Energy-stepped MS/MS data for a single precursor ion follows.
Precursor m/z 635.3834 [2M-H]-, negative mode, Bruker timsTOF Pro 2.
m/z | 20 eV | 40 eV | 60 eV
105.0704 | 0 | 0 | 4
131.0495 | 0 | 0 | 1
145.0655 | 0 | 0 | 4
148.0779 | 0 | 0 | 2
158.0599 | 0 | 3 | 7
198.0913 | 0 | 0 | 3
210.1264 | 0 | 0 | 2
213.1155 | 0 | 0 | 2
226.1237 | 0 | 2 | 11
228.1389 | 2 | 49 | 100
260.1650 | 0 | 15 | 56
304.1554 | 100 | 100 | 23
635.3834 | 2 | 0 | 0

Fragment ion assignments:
260.1650 C16H22NO2-, 228.1389 C15H18NO-, 226.1237 C15H16NO-
Which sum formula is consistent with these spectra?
C18H26N2O3
Elucidated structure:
CCOc1ccccc1C(CC(=O)N1CCCCC1)NC(C)=O
